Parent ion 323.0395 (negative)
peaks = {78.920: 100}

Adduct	[M-H]-
Formula	C14H17BrN2O2
Rdbe	7
Smiles	C=C(C)C1OCCC1CNC(=O)c1ccncc1Br
Name	3-bromo-N-{[2-(prop-1-en-2-yl)oxolan-3-yl]methyl}pyridine-4-carboxamide
Instrument	Bruker timsTOF Pro 2
Collision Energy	60 eV
Ccs	166.2
